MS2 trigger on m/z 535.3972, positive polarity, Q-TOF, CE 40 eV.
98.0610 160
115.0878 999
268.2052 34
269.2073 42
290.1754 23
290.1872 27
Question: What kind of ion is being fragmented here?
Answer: [2M+H]+
Question: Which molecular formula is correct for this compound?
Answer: C14H25N3O2
Question: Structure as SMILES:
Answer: O=C1CC(CNC(=O)NCC2CCCCCC2)CN1
